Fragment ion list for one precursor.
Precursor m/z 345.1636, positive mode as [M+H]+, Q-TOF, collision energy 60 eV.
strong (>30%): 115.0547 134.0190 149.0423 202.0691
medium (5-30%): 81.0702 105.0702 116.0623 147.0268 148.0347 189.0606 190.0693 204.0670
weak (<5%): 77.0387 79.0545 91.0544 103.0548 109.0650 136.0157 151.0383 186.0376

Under [M+H]+, neutral M equals 345.1636 - 1.0073 = 344.1563 Da.
Formula: C19H24N2O2S, +1.4 ppm, RDBE 9 (one of 64 candidates at 10 ppm).
Interpretation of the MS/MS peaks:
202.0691 C12H12NS+, loss of C7H13NO2
190.0693 C11H12NS+, loss of C8H13NO2
189.0606 C11H11NS+, loss of C8H14NO2
186.0376 C11H8NS+, loss of C8H17NO2
91.0544 C7H7+, loss of C12H18N2O2S
81.0702 C6H9+, loss of C13H16N2O2S
79.0545 C6H7+, loss of C13H18N2O2S
Our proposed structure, Cc1sc(CCNC(=O)CC2(O)CCCC2)nc1-c1ccccc1, matches the formula C19H24N2O2S.
